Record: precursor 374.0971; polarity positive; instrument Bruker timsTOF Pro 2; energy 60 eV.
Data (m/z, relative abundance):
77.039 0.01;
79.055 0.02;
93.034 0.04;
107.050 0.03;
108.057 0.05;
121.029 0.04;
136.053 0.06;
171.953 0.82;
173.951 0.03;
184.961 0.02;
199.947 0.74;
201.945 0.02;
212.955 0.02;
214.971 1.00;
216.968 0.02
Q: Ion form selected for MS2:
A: [M+H]+
Q: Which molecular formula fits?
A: C16H24BrNO4
Q: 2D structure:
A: CCOc1c(Br)cc(CNCC2(O)CCOCC2)cc1OC
Q: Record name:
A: 4-({[(3-bromo-4-ethoxy-5-methoxyphenyl)methyl]amino}methyl)oxan-4-ol
